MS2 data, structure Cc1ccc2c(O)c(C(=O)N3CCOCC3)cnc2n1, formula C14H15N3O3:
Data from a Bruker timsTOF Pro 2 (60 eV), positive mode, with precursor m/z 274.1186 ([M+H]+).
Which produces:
#m/z (Th)|int
77.039|23.9
78.034|11.4
102.036|2.3
104.050|100.0
116.037|2.3
131.062|59.8
143.063|4.4
159.056|38.6
187.050|17.1
CCS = 159.6
